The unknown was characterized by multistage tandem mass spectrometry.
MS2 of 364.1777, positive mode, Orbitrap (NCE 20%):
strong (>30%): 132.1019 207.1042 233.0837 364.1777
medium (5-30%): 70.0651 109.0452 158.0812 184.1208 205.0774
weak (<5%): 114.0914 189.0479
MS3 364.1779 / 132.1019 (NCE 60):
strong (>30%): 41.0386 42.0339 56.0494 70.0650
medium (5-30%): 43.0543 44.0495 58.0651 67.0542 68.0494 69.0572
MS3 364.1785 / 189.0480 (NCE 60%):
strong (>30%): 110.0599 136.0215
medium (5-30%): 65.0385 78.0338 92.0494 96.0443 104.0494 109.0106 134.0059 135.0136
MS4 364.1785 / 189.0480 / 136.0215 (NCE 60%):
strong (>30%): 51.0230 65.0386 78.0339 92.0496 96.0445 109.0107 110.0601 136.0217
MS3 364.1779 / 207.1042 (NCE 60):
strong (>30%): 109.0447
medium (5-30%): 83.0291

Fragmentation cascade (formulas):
C17H23FN5O3+, minus C11H9FN4O gives C6H14NO2+
C17H23FN5O3+, minus C7H11NO3 gives C10H12FN4+
Question: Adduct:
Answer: [M+H]+
Question: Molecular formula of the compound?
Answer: C17H22FN5O3
Question: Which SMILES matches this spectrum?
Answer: Cc1c(NC(=O)N2CC(C)OC(CO)C2)nnn1Cc1cccc(F)c1
